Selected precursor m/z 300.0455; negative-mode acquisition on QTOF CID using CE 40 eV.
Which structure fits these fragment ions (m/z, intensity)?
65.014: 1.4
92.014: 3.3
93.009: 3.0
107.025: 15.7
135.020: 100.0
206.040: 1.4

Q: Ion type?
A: [M-H]-
Q: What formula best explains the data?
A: C14H11N3O3S
Q: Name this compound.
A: N-[3-(3-methoxyphenyl)-1,2,4-thiadiazol-5-yl]furan-3-carboxamide
Q: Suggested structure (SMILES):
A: COc1cccc(-c2nsc(NC(=O)c3ccoc3)n2)c1
